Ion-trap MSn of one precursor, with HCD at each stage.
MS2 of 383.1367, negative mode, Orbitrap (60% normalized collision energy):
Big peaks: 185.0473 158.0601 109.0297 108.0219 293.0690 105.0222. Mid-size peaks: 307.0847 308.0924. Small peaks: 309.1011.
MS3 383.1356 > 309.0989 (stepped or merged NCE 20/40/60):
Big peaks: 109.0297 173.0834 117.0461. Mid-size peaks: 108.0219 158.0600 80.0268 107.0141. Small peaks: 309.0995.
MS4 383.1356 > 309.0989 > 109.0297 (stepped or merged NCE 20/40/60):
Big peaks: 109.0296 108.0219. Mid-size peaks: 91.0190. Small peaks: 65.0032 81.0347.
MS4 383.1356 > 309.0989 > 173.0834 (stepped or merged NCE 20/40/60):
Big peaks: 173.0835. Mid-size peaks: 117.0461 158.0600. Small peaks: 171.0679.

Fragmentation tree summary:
C19H19N4O5- -(C3H6O2)-> C16H13N4O3-
adduct	[M+HCOO]-
formula	C18H18N4O3
smiles	CCOc1ccc(C(=O)Nc2cccc(-c3ncn[nH]3)c2)cc1OC
